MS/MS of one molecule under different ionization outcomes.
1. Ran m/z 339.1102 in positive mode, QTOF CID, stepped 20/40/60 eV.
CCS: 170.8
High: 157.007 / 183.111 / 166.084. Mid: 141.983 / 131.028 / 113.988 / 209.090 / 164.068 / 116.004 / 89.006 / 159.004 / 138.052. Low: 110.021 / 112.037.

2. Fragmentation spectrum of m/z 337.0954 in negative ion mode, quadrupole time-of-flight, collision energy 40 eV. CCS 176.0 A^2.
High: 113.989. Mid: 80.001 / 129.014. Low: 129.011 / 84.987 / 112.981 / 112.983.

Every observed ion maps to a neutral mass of 338.1029 from 339.1102 as [M+H]+, 338.1027 from 337.0954 as [M-H]-.
formula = C12H17F3N4O2S
fragments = from the [M+H]+ precursor, 183.111 C7H14F3N2+; 166.084 C7H11F3N+; 157.007 C5H5N2O2S+; 141.983 C4H2N2O2S+; 131.028 C4H7N2OS+
smiles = COc1cnc(NC(=O)NCC2CCN(CC(F)(F)F)C2)s1
name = 3-(5-methoxy-1,3-thiazol-2-yl)-1-{[1-(2,2,2-trifluoroethyl)pyrrolidin-3-yl]methyl}urea
